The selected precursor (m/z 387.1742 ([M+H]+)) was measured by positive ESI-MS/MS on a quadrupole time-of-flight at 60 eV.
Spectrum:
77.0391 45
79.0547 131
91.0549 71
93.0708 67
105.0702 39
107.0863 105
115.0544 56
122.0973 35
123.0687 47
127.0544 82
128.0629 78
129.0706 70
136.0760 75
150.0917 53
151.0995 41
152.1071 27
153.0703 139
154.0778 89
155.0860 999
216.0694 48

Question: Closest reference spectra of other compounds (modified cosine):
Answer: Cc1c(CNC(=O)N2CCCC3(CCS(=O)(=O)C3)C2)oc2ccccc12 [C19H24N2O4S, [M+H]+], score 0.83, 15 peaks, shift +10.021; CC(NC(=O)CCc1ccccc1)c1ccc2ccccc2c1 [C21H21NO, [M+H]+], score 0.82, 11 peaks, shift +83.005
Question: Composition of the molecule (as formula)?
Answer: C21H26N2O3S
Question: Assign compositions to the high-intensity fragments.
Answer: 155.0860 C12H11+; 153.0703 C12H9+; 79.0547 C6H7+
Question: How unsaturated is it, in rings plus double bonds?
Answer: 10
Question: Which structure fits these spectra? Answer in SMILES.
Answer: Cc1ccc(CNC(=O)N2CCCC3(CCS(=O)(=O)C3)C2)c2ccccc12
